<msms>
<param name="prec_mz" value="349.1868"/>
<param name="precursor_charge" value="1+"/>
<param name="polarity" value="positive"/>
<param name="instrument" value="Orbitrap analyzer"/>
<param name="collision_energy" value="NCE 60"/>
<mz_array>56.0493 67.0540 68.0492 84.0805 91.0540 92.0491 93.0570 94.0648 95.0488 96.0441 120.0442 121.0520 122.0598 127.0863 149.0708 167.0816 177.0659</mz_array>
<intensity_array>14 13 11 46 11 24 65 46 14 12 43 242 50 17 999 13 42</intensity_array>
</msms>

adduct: [M+H]+
neutral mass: 348.1798
precursor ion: C17H25N4O4+
fragments: 149.0708 C8H9N2O+, 122.0598 C7H8NO+, 93.0570 C6H7N+
diagnostic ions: 84.0805 = tetrahydropyridinium (piperidine type)
formula: C17H24N4O4
rdbe: 8
groups: amide; carbamate; piperidine
smiles: CCOC(=O)N1CCC(NC(=O)Cn2nc(C3CC3)ccc2=O)CC1
